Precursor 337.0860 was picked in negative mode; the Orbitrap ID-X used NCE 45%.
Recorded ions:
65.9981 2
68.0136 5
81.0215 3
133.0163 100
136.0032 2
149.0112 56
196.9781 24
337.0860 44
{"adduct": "[M-H]-", "formula": "C15H18N2O5S", "smiles": "O=c1[nH]c2ccc(S(=O)(=O)N3CCOC4(CCCC4)C3)cc2o1"}
